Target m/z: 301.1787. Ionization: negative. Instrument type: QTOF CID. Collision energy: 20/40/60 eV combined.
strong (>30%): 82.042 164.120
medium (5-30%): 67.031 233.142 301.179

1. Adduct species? [M-H]-
2. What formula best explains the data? C15H22N6O
3. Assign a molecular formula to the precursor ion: C15H21N6O-
4. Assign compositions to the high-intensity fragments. 233.142 C12H17N4O-, 164.120 C9H14N3-, 82.042 C3H4N3-, 67.031 C3H3N2-
5. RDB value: 8
6. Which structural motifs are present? urea, imidazole, pyrazole
7. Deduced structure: O=C(NCCn1ccnc1)Nc1ccnn1C1CCCCC1
